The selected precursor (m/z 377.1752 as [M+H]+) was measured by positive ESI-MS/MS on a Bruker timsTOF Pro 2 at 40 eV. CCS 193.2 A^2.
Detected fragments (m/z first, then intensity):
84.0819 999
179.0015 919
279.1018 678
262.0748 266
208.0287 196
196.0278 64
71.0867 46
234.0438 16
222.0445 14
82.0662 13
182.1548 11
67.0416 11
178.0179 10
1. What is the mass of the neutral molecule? 376.1666
2. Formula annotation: C19H25ClN4O2
3. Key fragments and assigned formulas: 279.1018 C13H16ClN4O+, 262.0748 C13H13ClN3O+, 208.0287 C9H7ClN3O+, 196.0278 C8H7ClN3O+, 179.0015 C8H4ClN2O+, 84.0819 C5H10N+, 71.0867 C5H11+
4. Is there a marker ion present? 84.0819 = tetrahydropyridinium (piperidine type)
5. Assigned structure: CCC(CC)C(=O)N1CCC(NC(=O)c2n[nH]c3ccc(Cl)cc23)CC1
